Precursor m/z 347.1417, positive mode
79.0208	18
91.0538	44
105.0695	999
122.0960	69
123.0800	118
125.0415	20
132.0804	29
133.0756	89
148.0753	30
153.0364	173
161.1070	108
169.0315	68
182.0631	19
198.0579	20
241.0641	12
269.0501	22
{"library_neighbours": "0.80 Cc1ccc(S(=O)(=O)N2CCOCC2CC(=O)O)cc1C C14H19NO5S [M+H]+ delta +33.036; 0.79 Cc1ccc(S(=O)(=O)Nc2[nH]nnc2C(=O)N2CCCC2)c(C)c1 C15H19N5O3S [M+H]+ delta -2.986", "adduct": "[M+H]+", "candidate_formulas": "C18H22N2O3S (-2.0 ppm), C26H18O (-3.9 ppm), C12H27ClN2O5S (+4.3 ppm), C13H25F3N2OS2 (-4.7 ppm); 42 CHNOPSFCl formulas within 5 ppm", "formula": "C18H22N2O3S", "fragments": "161.1070 C10H13N2+, 153.0364 C8H9OS+, 105.0695 C8H9+", "smiles": "Cc1ccc(C)c(S(=O)(=O)NCC(=O)NCCc2ccccc2)c1", "instrument": "Orbitrap ID-X", "collision_energy": "NCE 30"}
